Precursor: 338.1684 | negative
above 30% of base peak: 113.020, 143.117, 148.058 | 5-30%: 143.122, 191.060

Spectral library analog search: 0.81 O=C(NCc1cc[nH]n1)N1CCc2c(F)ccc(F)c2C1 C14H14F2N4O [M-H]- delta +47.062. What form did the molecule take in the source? [M-H]-. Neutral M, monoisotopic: 339.1758. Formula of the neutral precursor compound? C17H23F2N3O2. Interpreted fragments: 143.117 C7H15N2O-; 113.020 C6H3F2-. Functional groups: amide, urea, benzene ring, aryl fluoride. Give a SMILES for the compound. CC(C)(C)C(=O)NCCNC(=O)N1CCc2c(F)ccc(F)c2C1. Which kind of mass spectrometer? Bruker timsTOF Pro 2. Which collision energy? 60 eV. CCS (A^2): 181.2.
